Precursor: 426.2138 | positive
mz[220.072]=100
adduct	[M+H]+
formula	C22H27N5O4
rdbe	12
groups	amide; tertiary amine; benzene ring; morpholine; pyrimidine
smiles	Cn1c(=O)c2cc(C(=O)Nc3ccc(CCN4CCOCC4)cc3)n(C)c2n(C)c1=O
instrument	Orbitrap ID-X
collision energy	NCE 45%
